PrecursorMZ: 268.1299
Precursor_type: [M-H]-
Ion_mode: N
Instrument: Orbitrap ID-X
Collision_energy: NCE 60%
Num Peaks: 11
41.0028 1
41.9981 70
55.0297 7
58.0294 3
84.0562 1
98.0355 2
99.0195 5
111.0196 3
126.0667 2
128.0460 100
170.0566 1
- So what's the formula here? C12H19N3O4
- Functional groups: amide, alcohol
- Enter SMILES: O=C(CC1(O)CCCCC1)NCCc1nc(=O)o[nH]1
